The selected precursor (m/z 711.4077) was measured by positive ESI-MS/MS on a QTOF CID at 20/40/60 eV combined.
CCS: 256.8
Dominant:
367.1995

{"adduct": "[2M+Na]+", "formula": "C20H28N2O3", "fragments": "367.1995 C20H28N2NaO3+"}
